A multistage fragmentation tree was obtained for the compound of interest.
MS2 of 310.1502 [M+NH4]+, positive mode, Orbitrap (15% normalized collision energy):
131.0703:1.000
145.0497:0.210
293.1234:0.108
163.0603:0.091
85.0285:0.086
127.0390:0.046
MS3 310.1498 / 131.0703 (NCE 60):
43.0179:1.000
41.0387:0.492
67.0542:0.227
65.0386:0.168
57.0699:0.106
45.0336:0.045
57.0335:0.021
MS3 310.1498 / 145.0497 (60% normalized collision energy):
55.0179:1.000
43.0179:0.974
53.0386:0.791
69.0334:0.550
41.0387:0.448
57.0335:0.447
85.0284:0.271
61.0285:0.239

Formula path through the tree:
C12H24NO8+, minus C6H13NO5 gives C6H11O3+
C12H24NO8+, minus C6H15NO4 gives C6H9O4+
What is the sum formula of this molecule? C12H20O8
Which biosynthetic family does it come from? Terpenoids / Monoterpenoids / Secoiridoid monoterpenoids
Output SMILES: CC1(C)COC(=O)C1OC1OC(CO)C(O)C(O)C1O
Known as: Pantoyl lactone glucoside
Organism(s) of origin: Lygodium japonicum
